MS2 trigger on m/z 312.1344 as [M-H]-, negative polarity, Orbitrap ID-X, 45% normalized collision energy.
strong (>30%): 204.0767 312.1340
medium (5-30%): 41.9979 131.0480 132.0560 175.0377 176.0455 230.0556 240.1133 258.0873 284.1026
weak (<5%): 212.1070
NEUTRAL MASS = 313.1426
FORMULA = C17H19N3O3
DIAGNOSTIC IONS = 41.9979 = cyanate
SMILES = CCOC(=O)c1cnn2ccc(NC(=O)C3CC=CCC3)cc12
